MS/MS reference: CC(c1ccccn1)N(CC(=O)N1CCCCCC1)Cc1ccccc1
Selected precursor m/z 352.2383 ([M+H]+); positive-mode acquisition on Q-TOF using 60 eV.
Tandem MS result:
(78.0346 13)(C5H4N+) (91.0546 100)(C7H7+) (98.0966 3)(C6H12N+) (100.1127 6)(C6H14N+) (106.0656 66)(C7H8N+) (121.0763 5)(C7H9N2+)
CCS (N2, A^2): 185.3
